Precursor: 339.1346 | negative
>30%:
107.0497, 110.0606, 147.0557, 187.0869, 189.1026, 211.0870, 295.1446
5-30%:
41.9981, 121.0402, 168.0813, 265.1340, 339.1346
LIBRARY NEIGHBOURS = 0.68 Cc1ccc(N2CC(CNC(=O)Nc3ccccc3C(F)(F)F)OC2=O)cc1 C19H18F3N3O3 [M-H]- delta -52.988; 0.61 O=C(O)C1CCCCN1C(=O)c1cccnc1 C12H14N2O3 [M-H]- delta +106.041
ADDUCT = [M-H]-
FORMULA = C19H20N2O4
FRAGMENTS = 189.1026 C11H13N2O-; 187.0869 C11H11N2O-; 107.0497 C7H7O-
GROUPS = carboxylic acid; amide; benzene ring; pyridine; pyrrolidine
SMILES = c1cccc(COCC2CCN(C(=O)c3cncc(C(=O)O)c3)C2)c1
INSTRUMENT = Orbitrap ID-X
COLLISION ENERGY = NCE 30
